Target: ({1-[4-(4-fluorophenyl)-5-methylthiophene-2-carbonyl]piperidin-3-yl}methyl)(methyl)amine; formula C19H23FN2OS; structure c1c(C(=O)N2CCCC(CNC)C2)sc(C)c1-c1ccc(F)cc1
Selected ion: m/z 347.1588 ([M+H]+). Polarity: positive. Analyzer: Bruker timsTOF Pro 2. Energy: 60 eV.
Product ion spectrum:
> 30 % | 147.0610; 219.0284 [C12H8FOS+]
5–30 % | 127.0549; 146.0538; 171.0270; 191.0331 [C11H8FS+]
≤ 5 % | 133.0454; 189.0177 [C11H6FS+]
